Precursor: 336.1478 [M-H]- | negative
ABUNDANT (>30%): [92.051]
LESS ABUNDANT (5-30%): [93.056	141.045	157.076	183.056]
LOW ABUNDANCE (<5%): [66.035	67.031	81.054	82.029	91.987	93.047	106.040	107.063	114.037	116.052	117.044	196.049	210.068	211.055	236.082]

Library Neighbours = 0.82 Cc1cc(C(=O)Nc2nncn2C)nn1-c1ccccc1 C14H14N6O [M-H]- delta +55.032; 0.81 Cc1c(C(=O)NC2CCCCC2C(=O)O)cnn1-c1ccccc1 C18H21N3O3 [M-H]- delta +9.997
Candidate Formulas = C13H22F3N5S (+0.8 ppm), C18H19N5O2 (+3.6 ppm), C13H19F4N5O (+7.4 ppm), C15H20F5N3 (-7.9 ppm), C15H25F2NO3S (+8.2 ppm); 35 CHNOPSFCl formulas within 10 ppm
Formula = C18H19N5O2
Fragments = 183.056 C11H7N2O-, 157.076 C10H9N2-, 141.045 C9H5N2-, 92.051 C6H6N-
Groups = amide, alcohol, benzene ring, pyrazole
Smiles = c1ccccc1-n1ncc(C(=O)NC2CC(O)C2n2cccn2)c1C
Name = N-[(1S,2R,3R)-3-hydroxy-2-(1H-pyrazol-1-yl)cyclobutyl]-5-methyl-1-phenyl-1H-pyrazole-4-carboxamide
Instrument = Bruker timsTOF Pro 2
Collision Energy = 60 eV
Ccs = 184.7
